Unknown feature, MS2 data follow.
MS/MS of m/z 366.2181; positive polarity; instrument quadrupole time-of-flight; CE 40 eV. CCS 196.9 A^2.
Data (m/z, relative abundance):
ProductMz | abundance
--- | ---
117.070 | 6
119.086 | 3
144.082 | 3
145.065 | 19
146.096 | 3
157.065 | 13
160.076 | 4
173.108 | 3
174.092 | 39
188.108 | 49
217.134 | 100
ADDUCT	[M+H]+
FORMULA	C22H27N3O2
SMILES	COc1ccccc1C1CNCCN1C(=O)c1ccc2c(c1)CCNCC2
